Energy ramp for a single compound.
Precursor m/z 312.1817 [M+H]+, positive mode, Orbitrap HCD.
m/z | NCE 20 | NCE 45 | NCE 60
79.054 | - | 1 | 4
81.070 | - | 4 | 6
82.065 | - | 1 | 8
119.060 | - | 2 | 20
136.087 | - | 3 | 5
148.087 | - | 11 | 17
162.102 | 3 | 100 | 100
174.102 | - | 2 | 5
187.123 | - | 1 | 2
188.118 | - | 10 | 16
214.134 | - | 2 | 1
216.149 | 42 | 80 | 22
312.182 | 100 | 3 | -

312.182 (C17H22N5O+) dominates at low energy and 162.102 (C9H12N3+) at high energy.
Write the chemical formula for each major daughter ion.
216.149 C13H18N3+, 188.118 C11H14N3+, 162.102 C9H12N3+, 148.087 C8H10N3+, 119.060 C7H7N2+
Which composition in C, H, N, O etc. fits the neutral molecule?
C17H21N5O
Inferred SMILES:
c1cnc(OCC2CCCN(c3ccnc(C4CC4)n3)C2)nc1
